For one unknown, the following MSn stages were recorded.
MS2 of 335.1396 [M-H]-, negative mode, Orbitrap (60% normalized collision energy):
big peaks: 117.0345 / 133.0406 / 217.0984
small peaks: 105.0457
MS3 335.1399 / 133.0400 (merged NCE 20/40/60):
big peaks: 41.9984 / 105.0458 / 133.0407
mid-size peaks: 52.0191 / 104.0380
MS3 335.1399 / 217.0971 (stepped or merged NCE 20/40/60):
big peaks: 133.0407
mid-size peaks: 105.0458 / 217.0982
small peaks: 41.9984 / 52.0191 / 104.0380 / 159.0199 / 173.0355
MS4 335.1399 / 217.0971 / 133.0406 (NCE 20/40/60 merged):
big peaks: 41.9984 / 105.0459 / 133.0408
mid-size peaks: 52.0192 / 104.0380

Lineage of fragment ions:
C20H19N2O3-, minus C13H14O2 gives C7H5N2O-
C20H19N2O3-, minus C8H6O gives C12H13N2O2-, minus C5H8O gives C7H5N2O-
Formula	C20H20N2O3
Smiles	CC(C)CC(=O)Nc1ccc(NC(=O)c2cc3ccccc3o2)cc1
